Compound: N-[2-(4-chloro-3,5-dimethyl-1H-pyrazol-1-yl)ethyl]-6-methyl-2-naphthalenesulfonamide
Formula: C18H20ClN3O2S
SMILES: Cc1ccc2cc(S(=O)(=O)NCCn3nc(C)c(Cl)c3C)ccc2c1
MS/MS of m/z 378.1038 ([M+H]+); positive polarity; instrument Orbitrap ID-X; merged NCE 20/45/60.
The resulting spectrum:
BEGIN PEAKS
169.0762 100
378.1031 74
159.0805 73
141.0700 38
115.0542 19
205.0317 15
171.0558 13
143.0372 13
248.0737 11
131.0370 10
236.0253 7
189.0369 7
157.0650 4
170.0480 3
129.0699 3
161.0421 3
157.0523 3
END PEAKS
